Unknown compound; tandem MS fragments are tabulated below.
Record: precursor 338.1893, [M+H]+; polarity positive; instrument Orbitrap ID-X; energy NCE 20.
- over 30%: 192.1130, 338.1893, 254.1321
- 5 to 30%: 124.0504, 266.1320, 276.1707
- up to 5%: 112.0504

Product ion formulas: 276.1707 C15H22N3O2+, 266.1320 C13H20N3OS+, 254.1321 C12H20N3OS+, 192.1130 C10H14N3O+, 124.0504 C5H6N3O+
Give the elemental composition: C17H27N3O2S
RDBE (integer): 6
Structure, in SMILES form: CCSC1CCCCN(C(=O)c2ccn(C3CCOCC3)n2)C1
